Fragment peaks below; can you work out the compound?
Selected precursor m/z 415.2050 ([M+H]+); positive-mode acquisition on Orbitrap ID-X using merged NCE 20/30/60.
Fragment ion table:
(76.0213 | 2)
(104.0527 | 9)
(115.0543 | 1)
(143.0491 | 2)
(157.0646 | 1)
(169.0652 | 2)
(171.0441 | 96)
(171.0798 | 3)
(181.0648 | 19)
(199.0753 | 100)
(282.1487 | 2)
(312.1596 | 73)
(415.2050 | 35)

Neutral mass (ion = [M+H]+): 415.2050 - 1.0073 = 414.1977 Da.
Within 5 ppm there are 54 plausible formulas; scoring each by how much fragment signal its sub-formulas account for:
C23H30N2O3S 0.0 ppm, 99%
C14H32FN6O3PS -0.2 ppm, 30%
C18H31ClN6OS +2.1 ppm, 38%
C17H31N6O2PS +2.5 ppm, 70%
C18H25F3N6O2 -3.3 ppm, 66%
Formula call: C23H30N2O3S | 0.0 ppm | RDBE 10
Fragment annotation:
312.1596 C19H22NO3+, loss of C4H9NS
199.0753 C13H11O2+, loss of C10H20N2OS
181.0648 C13H9O+, loss of C10H22N2O2S
171.0441 C11H7O2+, loss of C12H24N2OS
104.0527 C4H10NS+, loss of C19H21NO3
Fragment-to-structure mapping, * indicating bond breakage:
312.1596 *C1(CNC(=O)c2c(OCC)ccc3ccccc23)CCOCC1
199.0753 *C(=O)c1c(OCC)ccc2ccccc12
171.0441 *Oc1ccc2ccccc2c1C(*)=O
104.0527 *N1CCSCC1
Match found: C23H30N2O3S / CCOc1ccc2ccccc2c1C(=O)NCC1(N2CCSCC2)CCOCC1
